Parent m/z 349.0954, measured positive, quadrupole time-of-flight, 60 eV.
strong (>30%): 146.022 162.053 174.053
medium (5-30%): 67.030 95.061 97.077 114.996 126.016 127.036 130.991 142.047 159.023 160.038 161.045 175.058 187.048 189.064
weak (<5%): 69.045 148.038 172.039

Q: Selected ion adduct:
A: [M+H]+
Q: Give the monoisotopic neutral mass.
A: 348.0868
Q: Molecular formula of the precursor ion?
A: C13H16F3N4O2S+
Q: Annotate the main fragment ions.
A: 174.053 C8H7F3N+; 162.053 C7H7F3N+; 146.022 C6H3F3N+
Q: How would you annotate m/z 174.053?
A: C8H7F3N+
Q: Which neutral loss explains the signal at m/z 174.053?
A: C5H9N3O2S
Q: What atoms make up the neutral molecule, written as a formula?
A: C13H15F3N4O2S
Q: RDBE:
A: 7
Q: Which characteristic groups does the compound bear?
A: sulfonamide, pyridine, pyrazole, trifluoromethyl
Q: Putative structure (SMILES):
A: CCn1cc(S(=O)(=O)NCCc2ccc(C(F)(F)F)cn2)cn1
